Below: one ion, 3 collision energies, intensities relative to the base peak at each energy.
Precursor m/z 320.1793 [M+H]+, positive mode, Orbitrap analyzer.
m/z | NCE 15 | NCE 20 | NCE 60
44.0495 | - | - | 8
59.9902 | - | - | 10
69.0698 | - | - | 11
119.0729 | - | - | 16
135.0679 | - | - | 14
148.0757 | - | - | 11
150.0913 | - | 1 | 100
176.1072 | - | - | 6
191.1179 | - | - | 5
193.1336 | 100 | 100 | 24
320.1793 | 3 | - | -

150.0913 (C9H12NO+) becomes the base peak at high energy, while 193.1336 (C11H17N2O+) holds that role at low energy.
1. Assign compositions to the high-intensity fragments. 193.1336 C11H17N2O+, 150.0913 C9H12NO+, 148.0757 C9H10NO+, 135.0679 C8H9NO+, 119.0729 C8H9N+, 69.0698 C5H9+, 59.9902 CH2NS+
2. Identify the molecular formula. C17H25N3OS
3. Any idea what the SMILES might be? COc1cccc(N2CCN(C(=S)NC3CCCC3)CC2)c1
4. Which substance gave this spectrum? N-cyclopentyl-4-(3-methoxyphenyl)piperazine-1-carbothioamide
